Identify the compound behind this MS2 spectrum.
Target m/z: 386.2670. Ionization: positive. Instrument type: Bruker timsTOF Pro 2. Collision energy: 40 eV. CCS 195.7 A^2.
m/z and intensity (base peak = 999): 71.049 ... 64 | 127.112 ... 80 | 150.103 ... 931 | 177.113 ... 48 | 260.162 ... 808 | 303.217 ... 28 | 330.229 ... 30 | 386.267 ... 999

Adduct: [M+H]+
Formula: C20H31N7O
Smiles: c1nnc(C2CCCN(c3cc(NC4CCCOC4C(C)C)ncn3)C2)n1C
